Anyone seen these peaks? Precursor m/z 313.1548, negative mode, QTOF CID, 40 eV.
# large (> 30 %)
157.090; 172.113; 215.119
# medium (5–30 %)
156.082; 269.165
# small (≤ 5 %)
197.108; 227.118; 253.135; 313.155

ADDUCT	[M-H]-
NEUTRAL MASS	314.1630
CANDIDATE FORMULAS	C18H22N2O3 (-3.1 ppm), C9H24FN6O3P (-3.4 ppm), C12H28FN2O2PS (+8.8 ppm); 34 CHNOPSFCl formulas within 10 ppm
FORMULA	C18H22N2O3
SMILES	CC(C)(C)c1ccc2cc(C(=O)N3CCC(C(=O)O)C3)[nH]c2c1
